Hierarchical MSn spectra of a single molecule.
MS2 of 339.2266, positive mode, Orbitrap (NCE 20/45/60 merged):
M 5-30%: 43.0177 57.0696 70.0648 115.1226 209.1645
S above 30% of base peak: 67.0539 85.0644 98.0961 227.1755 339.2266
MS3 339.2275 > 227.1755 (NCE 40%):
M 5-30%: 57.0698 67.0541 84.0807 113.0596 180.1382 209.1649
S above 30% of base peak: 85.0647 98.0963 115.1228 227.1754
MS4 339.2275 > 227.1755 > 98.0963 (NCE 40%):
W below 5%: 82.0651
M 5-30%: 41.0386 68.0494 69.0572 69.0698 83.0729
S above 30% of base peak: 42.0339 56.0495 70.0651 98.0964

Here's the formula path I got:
C18H31N2O4+ -(C6H8O2)-> C12H23N2O2+ -(C6H11NO2)-> C6H12N+
{"adduct": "[M+H]+", "formula": "C18H30N2O4", "smiles": "CC1(CNC(=O)C2CCCOC2)CCN(C(=O)C2CCCOC2)C1"}
